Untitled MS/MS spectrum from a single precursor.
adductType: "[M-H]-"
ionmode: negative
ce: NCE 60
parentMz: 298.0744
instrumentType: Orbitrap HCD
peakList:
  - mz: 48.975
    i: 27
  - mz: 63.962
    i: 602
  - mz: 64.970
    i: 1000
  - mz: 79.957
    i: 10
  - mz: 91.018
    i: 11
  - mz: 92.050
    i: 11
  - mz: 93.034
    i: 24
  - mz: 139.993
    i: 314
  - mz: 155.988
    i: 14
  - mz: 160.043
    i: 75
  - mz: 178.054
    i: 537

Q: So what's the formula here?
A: C13H17NO5S
Q: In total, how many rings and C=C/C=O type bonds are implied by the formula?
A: 6
Q: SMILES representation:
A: O=C(O)c1ccc(S(=O)(=O)NCC2CCOCC2)cc1
